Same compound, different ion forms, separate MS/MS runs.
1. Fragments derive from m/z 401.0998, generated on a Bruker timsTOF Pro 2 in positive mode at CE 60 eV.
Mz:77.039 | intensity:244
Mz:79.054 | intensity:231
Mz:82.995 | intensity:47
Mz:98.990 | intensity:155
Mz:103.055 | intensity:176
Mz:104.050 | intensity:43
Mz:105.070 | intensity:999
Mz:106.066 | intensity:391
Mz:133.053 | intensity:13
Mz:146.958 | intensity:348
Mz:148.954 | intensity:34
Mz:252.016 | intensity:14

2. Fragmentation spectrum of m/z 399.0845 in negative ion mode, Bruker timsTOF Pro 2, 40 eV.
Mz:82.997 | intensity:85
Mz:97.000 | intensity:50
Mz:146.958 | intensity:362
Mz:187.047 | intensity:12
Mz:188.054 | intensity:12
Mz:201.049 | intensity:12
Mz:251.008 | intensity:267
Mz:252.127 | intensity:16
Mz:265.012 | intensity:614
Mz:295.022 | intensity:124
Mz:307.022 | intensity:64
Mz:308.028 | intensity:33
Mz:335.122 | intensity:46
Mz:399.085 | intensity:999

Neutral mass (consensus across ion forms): 400.0925 from 401.0998 as [M+H]+; 400.0918 from 399.0845 as [M-H]-
FORMULA	C20H20N2O3S2
FRAGMENTS	from the [M-H]- precursor, 308.028 C13H12N2O3S2-; 307.022 C13H11N2O3S2-; 251.008 C11H9NO2S2-; 146.958 C4H3O2S2-; 82.997 C4H3S-
SMILES	O=C(Cc1ccc(NS(=O)(=O)c2cccs2)cc1)NCCc1ccccc1
